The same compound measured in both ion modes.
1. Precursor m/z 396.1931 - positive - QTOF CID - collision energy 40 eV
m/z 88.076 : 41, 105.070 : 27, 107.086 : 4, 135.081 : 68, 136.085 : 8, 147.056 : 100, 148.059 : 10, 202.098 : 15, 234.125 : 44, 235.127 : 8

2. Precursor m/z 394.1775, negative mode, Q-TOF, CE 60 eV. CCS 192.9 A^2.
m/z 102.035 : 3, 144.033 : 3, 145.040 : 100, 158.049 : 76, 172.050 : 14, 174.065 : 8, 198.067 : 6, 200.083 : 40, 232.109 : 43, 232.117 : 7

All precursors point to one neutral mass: 395.1858 from 396.1931 as [M+H]+; 395.1848 from 394.1775 as [M-H]-.
1. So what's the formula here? C22H25N3O4
2. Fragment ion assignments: from the [M+H]+ precursor, 234.125 C12H16N3O2+, 147.056 C8H7N2O+, 135.081 C9H11O+, 105.070 C8H9+, 88.076 C4H10NO+
3. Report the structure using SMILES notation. O(C)CCN(Cc1nc2ccccc2c(=O)[nH]1)C(=O)Cc1cc(C)ccc1OC
